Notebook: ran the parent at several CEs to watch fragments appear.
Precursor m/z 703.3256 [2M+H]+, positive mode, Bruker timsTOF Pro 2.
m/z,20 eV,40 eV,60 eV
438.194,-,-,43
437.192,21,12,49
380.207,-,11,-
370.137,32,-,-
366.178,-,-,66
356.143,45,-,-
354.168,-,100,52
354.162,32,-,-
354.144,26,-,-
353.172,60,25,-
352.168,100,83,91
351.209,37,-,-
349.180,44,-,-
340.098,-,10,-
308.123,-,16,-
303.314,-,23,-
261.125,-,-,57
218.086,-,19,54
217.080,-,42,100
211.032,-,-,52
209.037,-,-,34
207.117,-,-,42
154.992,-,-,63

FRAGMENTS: 352.168 C19H27ClNO3+; 209.037 C11H10ClO2+
FORMULA: C19H26ClNO3
SMILES: CCCC1(CO)CCN(C(=O)c2ccc(OC3CCC3)cc2Cl)C1
